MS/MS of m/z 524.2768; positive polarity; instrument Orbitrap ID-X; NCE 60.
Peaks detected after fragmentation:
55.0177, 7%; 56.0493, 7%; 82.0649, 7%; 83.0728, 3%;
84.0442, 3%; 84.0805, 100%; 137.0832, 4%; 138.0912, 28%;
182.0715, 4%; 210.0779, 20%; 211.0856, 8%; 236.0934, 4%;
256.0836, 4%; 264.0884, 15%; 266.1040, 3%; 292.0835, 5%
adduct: [M+H]+
formula: C30H33N7O2
smiles: C=CC(=O)N1CCCC(n2nc(-c3cccc(C(=O)Nc4ccc(C(C)C)c(C)c4)c3)c3c(N)ncnc32)C1
name: Discontinued See A191400
